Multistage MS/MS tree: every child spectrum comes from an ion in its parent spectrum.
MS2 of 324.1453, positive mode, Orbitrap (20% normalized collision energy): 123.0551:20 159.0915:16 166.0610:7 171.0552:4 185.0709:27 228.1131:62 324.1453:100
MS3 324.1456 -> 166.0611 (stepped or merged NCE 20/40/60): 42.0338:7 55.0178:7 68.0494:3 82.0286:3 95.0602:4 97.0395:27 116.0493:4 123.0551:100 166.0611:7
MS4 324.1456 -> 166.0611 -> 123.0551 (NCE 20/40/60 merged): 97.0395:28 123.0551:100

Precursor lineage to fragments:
C17H18N5O2+ -(C10H10N2)-> C7H8N3O2+ -(CHNO)-> C6H7N2O+
Question: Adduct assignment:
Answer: [M+H]+
Question: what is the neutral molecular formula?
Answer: C17H17N5O2
Question: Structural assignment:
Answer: Cn1nc(-c2ccccc2)cc1C(=O)NCCn1ncccc1=O
